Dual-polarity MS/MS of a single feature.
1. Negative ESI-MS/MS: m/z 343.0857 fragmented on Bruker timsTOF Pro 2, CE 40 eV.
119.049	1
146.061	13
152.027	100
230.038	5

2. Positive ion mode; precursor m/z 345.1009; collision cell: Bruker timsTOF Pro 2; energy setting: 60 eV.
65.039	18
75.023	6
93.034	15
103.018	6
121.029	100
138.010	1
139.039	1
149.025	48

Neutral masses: 344.0930 from 343.0857 as [M-H]-, 344.0936 from 345.1009 as [M+H]+.
Which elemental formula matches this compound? C18H17ClN2O3
Which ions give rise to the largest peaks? from the [M+H]+ precursor, 149.025 C8H5O3+, 121.029 C7H5O2+, 103.018 C7H3O+, 93.034 C6H5O+, 75.023 C6H3+
SMILES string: O=C(O)c1cccc(C(=O)N2CCN(c3cccc(Cl)c3)CC2)c1
